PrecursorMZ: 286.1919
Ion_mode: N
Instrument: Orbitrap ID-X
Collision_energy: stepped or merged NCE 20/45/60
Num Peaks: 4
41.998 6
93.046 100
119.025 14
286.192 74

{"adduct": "[M-H]-", "formula": "C17H25N3O", "groups": "urea, pyridine, pyrrolidine", "smiles": "O=C(Nc1ccncc1)N1CCCC1CC1CCCCC1"}
